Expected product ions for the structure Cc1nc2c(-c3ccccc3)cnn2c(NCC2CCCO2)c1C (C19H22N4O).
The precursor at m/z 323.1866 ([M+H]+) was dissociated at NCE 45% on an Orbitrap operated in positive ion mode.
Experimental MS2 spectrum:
43.0179 13 C2H3O+; 57.0698 7 C4H9+; 67.0541 13 C5H7+; 85.0647 29 C5H9O+; 97.0759 2; 143.0603 3; 181.0762 3; 212.1183 11 C13H14N3+; 222.1026 5 C14H12N3+; 239.1291 100 C14H15N4+; 323.1865 22 C19H23N4O+
